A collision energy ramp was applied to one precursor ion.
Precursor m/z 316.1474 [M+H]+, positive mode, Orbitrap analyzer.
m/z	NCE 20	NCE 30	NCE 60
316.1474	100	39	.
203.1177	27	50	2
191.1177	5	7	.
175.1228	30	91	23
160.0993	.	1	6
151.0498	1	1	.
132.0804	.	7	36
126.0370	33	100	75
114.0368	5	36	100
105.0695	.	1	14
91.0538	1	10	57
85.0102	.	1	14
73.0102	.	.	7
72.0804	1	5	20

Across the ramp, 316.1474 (C17H22N3OS+) is the base peak at the low end and 114.0368 (C5H8NS+) at the high end.
FRAGMENTS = 203.1177 C12H15N2O+, 175.1228 C11H15N2+, 132.0804 C9H10N+, 126.0370 C6H8NS+, 114.0368 C5H8NS+, 105.0695 C8H9+, 91.0538 C7H7+, 72.0804 C4H10N+
FORMULA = C17H21N3OS
SMILES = Cc1nc(C)c(CN2CCN(Cc3ccccc3)C(=O)C2)s1
